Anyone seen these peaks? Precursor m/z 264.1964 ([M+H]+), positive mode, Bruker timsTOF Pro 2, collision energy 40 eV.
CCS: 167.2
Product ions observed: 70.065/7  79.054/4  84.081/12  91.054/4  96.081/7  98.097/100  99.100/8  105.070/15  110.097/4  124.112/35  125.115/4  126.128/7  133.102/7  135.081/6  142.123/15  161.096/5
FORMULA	C16H25NO2
SMILES	Cc1cc(C)cc(OCC(O)CN2CCCCC2)c1
NAME	1-(3,5-dimethylphenoxy)-3-(piperidin-1-yl)propan-2-ol
